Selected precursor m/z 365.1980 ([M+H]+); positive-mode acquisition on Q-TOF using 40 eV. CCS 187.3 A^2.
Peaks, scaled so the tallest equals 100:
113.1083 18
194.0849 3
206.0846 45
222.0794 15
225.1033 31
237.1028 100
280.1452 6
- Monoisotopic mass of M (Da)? 364.1899
- Precursor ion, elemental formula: C21H25N4O2+
- Annotate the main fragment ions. 280.1452 C17H18N3O+; 237.1028 C15H13N2O+; 225.1033 C14H13N2O+; 222.0794 C14H10N2O+; 206.0846 C14H10N2+; 113.1083 C6H13N2+
- Formula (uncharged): C21H24N4O2
- Degree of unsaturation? 12
- Please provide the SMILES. COc1ccc(-n2c(CN3CCCNC(=O)C3C)nc3ccccc32)cc1
